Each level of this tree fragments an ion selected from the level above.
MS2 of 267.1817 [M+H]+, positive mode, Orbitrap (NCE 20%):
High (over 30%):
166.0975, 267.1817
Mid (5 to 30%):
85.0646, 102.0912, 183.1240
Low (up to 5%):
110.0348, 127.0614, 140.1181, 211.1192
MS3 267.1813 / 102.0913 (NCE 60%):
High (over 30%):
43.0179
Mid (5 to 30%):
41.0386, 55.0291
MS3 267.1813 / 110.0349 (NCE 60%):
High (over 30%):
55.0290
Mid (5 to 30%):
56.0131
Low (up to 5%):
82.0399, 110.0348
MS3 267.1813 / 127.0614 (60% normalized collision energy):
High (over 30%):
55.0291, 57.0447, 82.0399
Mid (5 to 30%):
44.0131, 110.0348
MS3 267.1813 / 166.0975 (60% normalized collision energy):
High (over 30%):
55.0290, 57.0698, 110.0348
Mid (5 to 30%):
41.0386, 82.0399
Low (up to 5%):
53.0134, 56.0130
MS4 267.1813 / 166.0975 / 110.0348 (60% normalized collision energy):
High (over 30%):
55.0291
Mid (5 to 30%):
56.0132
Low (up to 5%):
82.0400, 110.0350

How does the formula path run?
C13H23N4O2+, minus C8H11N3O gives C5H12NO+
C13H23N4O2+, minus C9H19NO gives C4H4N3O+
C13H23N4O2+, minus C9H16O gives C4H7N4O+
C13H23N4O2+, minus C5H11NO gives C8H12N3O+, minus C4H8 gives C4H4N3O+
What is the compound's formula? C13H22N4O2. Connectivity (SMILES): CC(C)Cn1cc(NC(=O)NC2(C)CCOC2)cn1.
